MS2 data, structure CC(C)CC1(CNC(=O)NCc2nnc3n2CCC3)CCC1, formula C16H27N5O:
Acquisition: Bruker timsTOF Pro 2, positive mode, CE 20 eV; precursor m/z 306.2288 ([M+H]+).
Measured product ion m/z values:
x=122.072 y=8 | x=139.099 y=100 | x=165.078 y=44 | x=306.230 y=57
Collision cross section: 183.3
